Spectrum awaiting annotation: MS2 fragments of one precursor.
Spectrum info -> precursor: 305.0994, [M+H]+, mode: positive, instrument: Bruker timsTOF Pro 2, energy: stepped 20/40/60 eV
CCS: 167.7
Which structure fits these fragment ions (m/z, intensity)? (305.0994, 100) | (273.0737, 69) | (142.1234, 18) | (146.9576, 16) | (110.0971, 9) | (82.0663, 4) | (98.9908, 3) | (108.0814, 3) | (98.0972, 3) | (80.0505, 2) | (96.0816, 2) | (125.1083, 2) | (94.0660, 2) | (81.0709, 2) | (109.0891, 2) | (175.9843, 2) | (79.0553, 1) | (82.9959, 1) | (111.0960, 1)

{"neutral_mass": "304.0915", "precursor_ion": "C12H21N2O3S2+", "fragments": "273.0737 C11H17N2O2S2+, 146.9576 C4H3O2S2+, 142.1234 C8H16NO+, 110.0971 C7H12N+, 82.0663 C5H8N+", "formula": "C12H20N2O3S2", "smiles": "COCC1(CNS(=O)(=O)c2cccs2)CCNCC1"}
